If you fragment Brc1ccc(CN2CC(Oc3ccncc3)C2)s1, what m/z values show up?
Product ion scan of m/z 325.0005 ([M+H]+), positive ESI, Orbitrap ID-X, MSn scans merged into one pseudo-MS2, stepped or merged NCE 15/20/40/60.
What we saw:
51.023;4
68.979;12
69.987;24
94.995;18
96.003;62
174.921;100
229.963;15
269.958;10
